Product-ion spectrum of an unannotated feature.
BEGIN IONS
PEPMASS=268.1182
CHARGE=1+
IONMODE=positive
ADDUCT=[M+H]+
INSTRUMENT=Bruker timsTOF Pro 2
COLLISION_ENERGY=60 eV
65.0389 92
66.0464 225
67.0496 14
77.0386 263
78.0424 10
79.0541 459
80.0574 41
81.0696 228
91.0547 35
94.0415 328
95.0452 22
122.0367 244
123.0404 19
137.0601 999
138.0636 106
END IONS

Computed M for [M+H]+: 268.1182 - 1.0073 = 267.1109
Elemental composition C13H17NO5 (+0.9 ppm, RDBE 6), picked from 12 formulas within 10 ppm.
Going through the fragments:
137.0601 C8H9O2+, loss of C5H9NO3
122.0367 C7H6O2+, loss of C6H12NO3
94.0415 C6H6O+, loss of C7H12NO4
81.0696 C6H9+, loss of C7H9NO5
79.0541 C6H7+, loss of C7H11NO5
77.0386 C6H5+, loss of C7H13NO5
66.0464 C5H6+, loss of C8H12NO5
Pretty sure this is Cc1cc(CC)oc1C(=O)N1CCOC(C(=O)O)C1 - formula checks out as C13H17NO5.
